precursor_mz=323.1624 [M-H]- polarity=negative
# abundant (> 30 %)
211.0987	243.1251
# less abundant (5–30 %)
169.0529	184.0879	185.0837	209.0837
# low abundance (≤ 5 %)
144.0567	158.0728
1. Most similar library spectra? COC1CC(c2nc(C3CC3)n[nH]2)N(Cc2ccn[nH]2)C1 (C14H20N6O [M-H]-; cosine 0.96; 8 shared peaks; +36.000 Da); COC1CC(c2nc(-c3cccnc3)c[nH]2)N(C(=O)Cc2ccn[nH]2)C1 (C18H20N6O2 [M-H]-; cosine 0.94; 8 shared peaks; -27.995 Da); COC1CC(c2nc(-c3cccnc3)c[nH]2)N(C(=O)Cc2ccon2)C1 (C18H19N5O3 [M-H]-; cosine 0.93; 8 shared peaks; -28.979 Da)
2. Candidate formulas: C17H20N6O (-0.6 ppm), C17H28N2S2 (+0.9 ppm), C16H30ClFOS (+2.1 ppm); 34 CHNOPSFCl formulas within 10 ppm
3. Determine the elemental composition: C17H20N6O
4. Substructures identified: methoxy, tertiary amine, pyridine, pyrrolidine, imidazole, pyrazole
5. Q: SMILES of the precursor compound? COC1CC(c2nc(-c3cccnc3)c[nH]2)N(Cc2ccn[nH]2)C1
6. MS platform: Bruker timsTOF Pro 2
7. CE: 40 eV
8. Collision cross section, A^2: 189.3
